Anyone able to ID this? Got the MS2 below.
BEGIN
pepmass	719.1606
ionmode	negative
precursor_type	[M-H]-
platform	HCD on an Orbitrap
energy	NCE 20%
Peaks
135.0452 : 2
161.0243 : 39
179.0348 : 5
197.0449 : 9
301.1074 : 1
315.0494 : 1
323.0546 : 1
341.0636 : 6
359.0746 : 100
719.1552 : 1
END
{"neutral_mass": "720.1690", "precursor_ion": "C36H31O16-", "formula": "C36H32O16", "np_class": "Shikimates and Phenylpropanoids; Lignans; Neolignans", "groups": "carboxylic acid; ester; phenol; benzene ring", "name": "Sagerinic acid", "smiles": "O=C(O)C(Cc1ccc(O)c(O)c1)OC(=O)C1C(C(=O)OC(Cc2ccc(O)c(O)c2)C(=O)O)C(c2ccc(O)c(O)c2)C1c1ccc(O)c(O)c1"}
